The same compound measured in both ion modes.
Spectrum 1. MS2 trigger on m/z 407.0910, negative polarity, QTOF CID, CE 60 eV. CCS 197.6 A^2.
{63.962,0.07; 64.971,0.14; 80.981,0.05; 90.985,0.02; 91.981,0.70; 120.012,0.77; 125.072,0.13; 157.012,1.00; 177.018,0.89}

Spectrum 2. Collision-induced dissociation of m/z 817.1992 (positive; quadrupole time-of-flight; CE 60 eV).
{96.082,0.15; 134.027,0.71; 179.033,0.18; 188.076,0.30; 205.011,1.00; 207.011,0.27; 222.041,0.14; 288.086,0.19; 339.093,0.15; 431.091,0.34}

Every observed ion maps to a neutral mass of 408.0983 from 407.0910 as [M-H]-; 408.0960 from 817.1992 as [2M+H]+.
Deduce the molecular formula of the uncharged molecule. C19H21FN2O3S2. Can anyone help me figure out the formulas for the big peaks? from the [M-H]- precursor, 177.018 C10H6FS-; 157.012 C10H5S-; 120.012 C3H6NO2S-; 91.981 CH2NO2S-; 64.971 HO2S-. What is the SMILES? O=C(NC(CN1CCCS1(=O)=O)C1CC1)c1ccc(-c2ccccc2F)s1. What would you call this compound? N-[1-cyclopropyl-2-(1,1-dioxo-1lambda6,2-thiazolidin-2-yl)ethyl]-5-(2-fluorophenyl)thiophene-2-carboxamide.
